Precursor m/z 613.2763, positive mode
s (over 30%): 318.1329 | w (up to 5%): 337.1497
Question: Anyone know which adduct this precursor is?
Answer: [2M+Na]+
Question: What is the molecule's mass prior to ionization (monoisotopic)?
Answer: 295.1433
Question: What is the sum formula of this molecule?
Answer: C16H17N5O
Question: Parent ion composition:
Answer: C32H34N10NaO2+
Question: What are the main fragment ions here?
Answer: 318.1329 C16H17N5NaO+
Question: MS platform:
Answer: Bruker timsTOF Pro 2
Question: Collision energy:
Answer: stepped 20/40/60 eV
Question: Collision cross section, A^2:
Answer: 276.5
